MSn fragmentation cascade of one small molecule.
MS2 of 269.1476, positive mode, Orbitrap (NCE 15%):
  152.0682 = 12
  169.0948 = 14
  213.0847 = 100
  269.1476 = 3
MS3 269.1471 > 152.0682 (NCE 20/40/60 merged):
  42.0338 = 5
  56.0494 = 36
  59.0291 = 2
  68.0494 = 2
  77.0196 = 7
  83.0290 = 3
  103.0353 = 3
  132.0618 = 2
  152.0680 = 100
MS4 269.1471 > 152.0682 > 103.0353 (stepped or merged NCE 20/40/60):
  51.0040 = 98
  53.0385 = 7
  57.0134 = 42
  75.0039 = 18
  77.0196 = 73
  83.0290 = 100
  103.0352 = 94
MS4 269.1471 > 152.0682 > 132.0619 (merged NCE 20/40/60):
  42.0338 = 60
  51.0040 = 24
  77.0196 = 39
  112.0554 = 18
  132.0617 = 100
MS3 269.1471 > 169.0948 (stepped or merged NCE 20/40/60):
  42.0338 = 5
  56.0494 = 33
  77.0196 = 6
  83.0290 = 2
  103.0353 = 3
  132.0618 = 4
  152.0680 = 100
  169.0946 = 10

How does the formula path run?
C11H20F3N2O2+ -(C5H11NO2)-> C6H9F3N+ -(CH4FN)-> C5H5F2+
C11H20F3N2O2+ -(C5H11NO2)-> C6H9F3N+ -(FH)-> C6H8F2N+
C11H20F3N2O2+ -(C5H8O2)-> C6H12F3N2+
{"adduct": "[M+H]+", "formula": "C11H19F3N2O2", "smiles": "C1NCC(NC(=O)OC(C)(C)C)CC1C(F)(F)F"}
